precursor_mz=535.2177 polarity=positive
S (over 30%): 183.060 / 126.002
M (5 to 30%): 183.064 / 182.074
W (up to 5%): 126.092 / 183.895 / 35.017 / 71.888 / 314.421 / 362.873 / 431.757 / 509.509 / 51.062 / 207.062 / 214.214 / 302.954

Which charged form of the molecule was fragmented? [2M+H]+
Provide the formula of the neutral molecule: C12H17N3O2S
Formula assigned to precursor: C24H35N6O4S2+
Determine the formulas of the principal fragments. 183.060 C8H11N2OS+, 182.074 C8H12N3S+, 126.092 C7H12NO+, 126.002 C5H4NOS+
Compound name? 3-ethyl-1-methyl-4-(5-methyl-1,2-thiazole-3-carbonyl)piperazin-2-one
Enter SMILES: CCC1C(=O)N(C)CCN1C(=O)c1cc(C)sn1
MS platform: Bruker timsTOF Pro 2
Collision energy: 60 eV
CCS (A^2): 210.9
